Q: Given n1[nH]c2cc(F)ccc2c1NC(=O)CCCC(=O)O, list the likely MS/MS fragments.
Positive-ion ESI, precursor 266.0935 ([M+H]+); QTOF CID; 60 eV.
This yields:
m/z 77.0395 | I 8; m/z 83.0304 | I 82; m/z 90.0343 | I 7; m/z 95.0297 | I 22; m/z 98.0407 | I 59; m/z 102.0345 | I 7; m/z 108.0252 | I 47; m/z 110.0408 | I 100; m/z 122.0409 | I 20; m/z 123.0359 | I 17; m/z 125.0516 | I 58; m/z 135.0365 | I 12 | label C7H4FN2+; m/z 136.0439 | I 27 | label C7H5FN2+; m/z 150.0470 | I 31 | label C7H5FN3+; m/z 152.0627 | I 74 | label C7H7FN3+; m/z 162.0472 | I 12 | label C8H5FN3+
